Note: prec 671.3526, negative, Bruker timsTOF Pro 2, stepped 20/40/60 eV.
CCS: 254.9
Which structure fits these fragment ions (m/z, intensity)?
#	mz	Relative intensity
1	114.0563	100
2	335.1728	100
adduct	[2M-H]-
neutral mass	336.1798
precursor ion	C32H47N8O8-
fragments	335.1728 C16H23N4O4-, 114.0563 C5H8NO2-
formula	C16H24N4O4
rdbe	7
groups	carboxylic acid, urea, pyrrolidine
smiles	CC(NC(=O)N1CCC(C(=O)O)C1)c1nc(C2CCCCC2)no1
